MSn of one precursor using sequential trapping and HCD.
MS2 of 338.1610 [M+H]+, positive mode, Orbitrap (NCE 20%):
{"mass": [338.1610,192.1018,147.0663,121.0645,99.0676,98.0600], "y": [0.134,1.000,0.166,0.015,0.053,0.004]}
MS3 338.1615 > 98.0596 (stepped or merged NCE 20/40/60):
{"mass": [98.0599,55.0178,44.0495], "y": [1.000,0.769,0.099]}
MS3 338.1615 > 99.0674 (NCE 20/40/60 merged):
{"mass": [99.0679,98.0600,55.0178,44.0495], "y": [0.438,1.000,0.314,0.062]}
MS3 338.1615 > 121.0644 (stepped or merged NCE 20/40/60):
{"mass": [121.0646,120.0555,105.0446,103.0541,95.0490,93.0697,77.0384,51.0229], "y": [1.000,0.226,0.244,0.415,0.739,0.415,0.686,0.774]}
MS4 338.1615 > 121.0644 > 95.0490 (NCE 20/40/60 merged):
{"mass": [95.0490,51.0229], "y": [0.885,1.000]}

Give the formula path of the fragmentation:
C18H20N5O2+ -(C13H12N4O)-> C5H8NO+
C18H20N5O2+ -(C10H11N5O)-> C8H9O+ -(C2H2)-> C6H7O+
- So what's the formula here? C18H19N5O2
- What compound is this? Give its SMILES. c1cncc(-c2nccn2CCNC(=O)C(C)Oc2ccccc2)n1
